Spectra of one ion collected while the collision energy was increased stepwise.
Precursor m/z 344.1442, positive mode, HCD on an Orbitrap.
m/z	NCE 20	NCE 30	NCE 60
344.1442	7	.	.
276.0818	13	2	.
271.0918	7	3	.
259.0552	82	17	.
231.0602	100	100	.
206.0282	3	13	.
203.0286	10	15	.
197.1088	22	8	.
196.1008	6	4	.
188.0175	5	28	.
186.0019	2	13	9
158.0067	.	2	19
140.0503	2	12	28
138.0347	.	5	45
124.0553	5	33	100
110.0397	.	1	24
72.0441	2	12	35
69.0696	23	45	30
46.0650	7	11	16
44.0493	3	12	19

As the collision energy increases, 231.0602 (C9H12FN2O2S+) gives way to 124.0553 (C7H7FN+) as the dominant ion.
The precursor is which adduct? [M+H]+. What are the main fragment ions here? 276.0818 C10H15FN3O3S+; 259.0552 C10H12FN2O3S+; 231.0602 C9H12FN2O2S+; 203.0286 C7H8FN2O2S+; 197.1088 C10H14FN2O+; 188.0175 C7H7FNO2S+; 186.0019 C7H5FNO2S+; 158.0067 C6H5FNOS+. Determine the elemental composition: C15H22FN3O3S. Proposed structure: CC1CC(NS(=O)(=O)c2cc(F)ccc2NCC(=O)N(C)C)C1.
